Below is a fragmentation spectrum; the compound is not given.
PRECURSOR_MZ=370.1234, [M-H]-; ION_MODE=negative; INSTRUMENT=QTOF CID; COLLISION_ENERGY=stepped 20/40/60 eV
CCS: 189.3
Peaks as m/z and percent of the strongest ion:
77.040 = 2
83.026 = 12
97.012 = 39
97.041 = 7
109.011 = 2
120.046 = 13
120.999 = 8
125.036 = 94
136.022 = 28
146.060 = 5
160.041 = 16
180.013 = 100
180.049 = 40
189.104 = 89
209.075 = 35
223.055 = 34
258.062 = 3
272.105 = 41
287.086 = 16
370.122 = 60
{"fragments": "272.105 C14H14N3O3-, 209.075 C10H13N2OS-, 189.104 C11H13N2O-, 180.013 C8H6NO2S-, 136.022 C7H6NS-, 125.036 C5H5N2O2-, 120.046 C7H6NO-, 97.012 C5H5S-", "formula": "C19H21N3O3S", "rdbe": "11", "smiles": "c1cc(C)sc1C(=O)NCC(=O)N1CCN(C(=O)c2ccccc2)CC1"}
